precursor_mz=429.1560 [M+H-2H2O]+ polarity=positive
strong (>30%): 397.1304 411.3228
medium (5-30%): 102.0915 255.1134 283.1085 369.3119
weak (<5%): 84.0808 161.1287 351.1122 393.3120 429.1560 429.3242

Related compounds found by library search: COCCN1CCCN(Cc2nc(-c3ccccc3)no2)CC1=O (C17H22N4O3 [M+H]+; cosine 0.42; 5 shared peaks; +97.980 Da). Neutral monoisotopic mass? 464.1696. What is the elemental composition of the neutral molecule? C24H24N4O6. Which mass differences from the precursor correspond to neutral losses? CH4O (methanol) to 397.1304. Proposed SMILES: COC(=O)C(CC1(O)c2ccccc2N2C(=O)C(C)(C)N(O)C21)n1cnc2ccccc2c1=O. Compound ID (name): Tryptoquivaline R. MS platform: Orbitrap ID-X. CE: NCE 20%.
